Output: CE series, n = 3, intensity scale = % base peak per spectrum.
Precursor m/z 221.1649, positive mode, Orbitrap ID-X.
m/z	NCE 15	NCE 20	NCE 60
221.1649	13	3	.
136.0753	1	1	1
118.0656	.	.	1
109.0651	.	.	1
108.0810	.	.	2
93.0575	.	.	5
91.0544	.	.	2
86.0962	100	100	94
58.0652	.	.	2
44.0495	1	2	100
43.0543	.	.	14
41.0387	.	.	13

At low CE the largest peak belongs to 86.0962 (C5H12N+); by high CE, 44.0495 (C2H6N+) is largest.
1. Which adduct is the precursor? [M+H]+
2. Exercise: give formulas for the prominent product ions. 86.0962 C5H12N+, 44.0495 C2H6N+, 43.0543 C3H7+, 41.0387 C3H5+
3. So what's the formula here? C13H20N2O
4. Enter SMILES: CCCNC(C)C(=O)Nc1ccccc1C
5. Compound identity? prilocaine
